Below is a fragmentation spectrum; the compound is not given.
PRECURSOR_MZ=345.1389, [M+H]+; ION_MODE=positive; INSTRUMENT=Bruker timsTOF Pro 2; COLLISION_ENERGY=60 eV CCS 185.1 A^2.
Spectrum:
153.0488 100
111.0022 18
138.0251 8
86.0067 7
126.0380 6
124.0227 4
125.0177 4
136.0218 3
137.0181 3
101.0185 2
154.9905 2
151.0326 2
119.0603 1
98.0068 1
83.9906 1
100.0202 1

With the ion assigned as [M+H]+, the free molecule has mass 345.1389 - 1.0073 = 344.1316.
formula_candidates=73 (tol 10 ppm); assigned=C17H20N4O2S; error=+2.7 ppm; rdbe=10
Can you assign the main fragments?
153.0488 C7H9N2S+, loss of C10H12N2O2
138.0251 C6H6N2S+, loss of C11H15N2O2
126.0380 C6H8NS+, loss of C11H13N3O2
111.0022 C4H3N2S+, loss of C13H18N2O2
86.0067 C3H4NS+, loss of C14H17N3O2
Fragments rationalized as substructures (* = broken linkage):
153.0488 *C1CCCN1c1nccs1
138.0251 *CCCN(*)c1nccs1
111.0022 *CN(*)c1nccs1
86.0067 *c1nccs1
Best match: CN1CCOc2ccc(NC(=O)C3CCCN3c3nccs3)cc21 [C17H20N4O2S]
